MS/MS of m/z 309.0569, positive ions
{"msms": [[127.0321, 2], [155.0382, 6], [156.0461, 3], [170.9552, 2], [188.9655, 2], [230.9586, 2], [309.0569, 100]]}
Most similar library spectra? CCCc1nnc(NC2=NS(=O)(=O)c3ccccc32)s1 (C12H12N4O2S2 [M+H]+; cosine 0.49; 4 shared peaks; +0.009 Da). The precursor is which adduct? [M+H]+. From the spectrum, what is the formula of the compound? C13H13ClN4OS. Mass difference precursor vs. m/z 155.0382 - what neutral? C8H7ClO. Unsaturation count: 9. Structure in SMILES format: c1(C(=O)CSC2=NNC3=NCCCN32)ccc(Cl)cc1. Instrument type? Orbitrap ID-X. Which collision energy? 20% (normalized).
